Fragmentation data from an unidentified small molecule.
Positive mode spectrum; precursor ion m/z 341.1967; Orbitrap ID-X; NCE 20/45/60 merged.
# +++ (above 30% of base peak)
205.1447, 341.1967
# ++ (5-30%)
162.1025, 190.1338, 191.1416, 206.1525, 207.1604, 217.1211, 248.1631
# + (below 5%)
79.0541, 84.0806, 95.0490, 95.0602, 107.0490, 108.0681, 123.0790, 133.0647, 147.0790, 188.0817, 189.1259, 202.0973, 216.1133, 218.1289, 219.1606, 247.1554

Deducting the [M+H]+ adduct from the precursor gives 341.1967 - 1.0073 = 340.1894 Da.
20 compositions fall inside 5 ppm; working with C19H24N4O2 (-1.5 ppm; RDBE 10).
Key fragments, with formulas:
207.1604 C11H19N4+, loss of C8H6O2
206.1525 C11H18N4+, loss of C8H7O2
205.1447 C11H17N4+, loss of C8H8O2
191.1416 C11H17N3+, loss of C8H8NO2
190.1338 C11H16N3+, loss of C8H9NO2
162.1025 C9H12N3+, loss of C10H13NO2
84.0806 C5H10N+, loss of C14H15N3O2; tetrahydropyridinium (piperidine type)
Putative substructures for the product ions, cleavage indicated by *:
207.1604 *NCc1cc(C)nc(N2CCCCC2)n1
206.1525 *NCc1cc(C)nc(N2CCCCC2)n1
205.1447 *NCc1cc(C)nc(N2CCCCC2)n1
191.1416 *Cc1cc(C)nc(N2CCCCC2)n1
Conclusion: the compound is Cc1cc(CNC(=O)COc2ccccc2)nc(N2CCCCC2)n1, formula C19H24N4O2.
